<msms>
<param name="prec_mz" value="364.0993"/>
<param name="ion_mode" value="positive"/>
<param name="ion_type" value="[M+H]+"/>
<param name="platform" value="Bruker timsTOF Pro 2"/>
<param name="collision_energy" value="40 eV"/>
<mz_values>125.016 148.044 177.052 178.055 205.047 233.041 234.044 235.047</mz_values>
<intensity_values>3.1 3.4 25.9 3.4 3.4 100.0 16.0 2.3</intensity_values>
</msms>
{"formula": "C18H15F2NO5", "fragments": "233.041 C13H7F2O2+, 205.047 C12H7F2O+, 177.052 C11H7F2+", "rdbe": "11", "smiles": "O=C(O)C1COCCN1C(=O)c1ccc(Oc2ccc(F)c(F)c2)cc1", "name": "4-[4-(3,4-difluorophenoxy)benzoyl]morpholine-3-carboxylic acid"}
